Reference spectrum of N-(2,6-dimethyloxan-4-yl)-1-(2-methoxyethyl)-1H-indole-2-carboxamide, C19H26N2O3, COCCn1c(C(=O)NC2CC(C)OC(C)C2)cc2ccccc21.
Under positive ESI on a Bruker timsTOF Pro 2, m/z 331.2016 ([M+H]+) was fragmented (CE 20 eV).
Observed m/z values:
ABUNDANT, above 30% of base peak: 202.0869	176.1078 | LESS ABUNDANT, 5-30%: 331.2019	299.1759	170.0606 | LOW ABUNDANCE, below 5%: 174.0915	144.0815	219.1135	187.0871
